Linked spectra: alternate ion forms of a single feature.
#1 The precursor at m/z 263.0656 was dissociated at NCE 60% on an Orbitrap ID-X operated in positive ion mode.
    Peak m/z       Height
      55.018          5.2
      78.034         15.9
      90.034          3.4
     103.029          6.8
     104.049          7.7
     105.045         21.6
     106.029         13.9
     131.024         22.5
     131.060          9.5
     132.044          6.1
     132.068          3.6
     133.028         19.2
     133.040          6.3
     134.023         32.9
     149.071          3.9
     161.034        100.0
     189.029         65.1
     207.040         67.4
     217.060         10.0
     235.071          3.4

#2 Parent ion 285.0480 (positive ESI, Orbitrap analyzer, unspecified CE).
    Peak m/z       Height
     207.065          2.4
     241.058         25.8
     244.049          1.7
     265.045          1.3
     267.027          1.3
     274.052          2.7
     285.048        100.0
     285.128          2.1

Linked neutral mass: 262.0583 from 263.0656 as [M+H]+, 262.0588 from 285.0480 as [M+Na]+
Question: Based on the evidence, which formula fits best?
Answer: C12H10N2O5
Question: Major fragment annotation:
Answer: from the [M+Na]+ precursor, 241.058 C11H10N2NaO3+
Question: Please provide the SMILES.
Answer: CCn1nc(C(=O)O)c(=O)c2cc3c(cc21)OCO3
Question: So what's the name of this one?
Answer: cinoxacin
